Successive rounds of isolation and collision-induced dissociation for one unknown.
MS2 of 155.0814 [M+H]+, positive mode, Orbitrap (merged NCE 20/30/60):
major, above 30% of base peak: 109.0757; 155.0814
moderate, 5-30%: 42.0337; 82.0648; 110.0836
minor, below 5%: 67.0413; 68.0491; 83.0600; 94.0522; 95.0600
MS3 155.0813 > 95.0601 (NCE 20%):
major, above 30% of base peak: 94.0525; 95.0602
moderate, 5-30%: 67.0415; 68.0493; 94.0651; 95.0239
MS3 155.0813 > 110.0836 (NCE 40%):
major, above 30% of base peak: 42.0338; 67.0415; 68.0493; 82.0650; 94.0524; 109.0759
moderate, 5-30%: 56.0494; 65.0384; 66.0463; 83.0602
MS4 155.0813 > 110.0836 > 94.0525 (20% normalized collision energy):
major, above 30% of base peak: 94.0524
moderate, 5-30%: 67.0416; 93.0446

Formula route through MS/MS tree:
C7H11N2O2+ -(C2H4O2)-> C5H7N2+
C7H11N2O2+ -(CHO2)-> C6H10N2+ -(CH4)-> C5H6N2+
FORMULA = C7H10N2O2
SMILES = CC(C(=O)O)c1ccnn1C
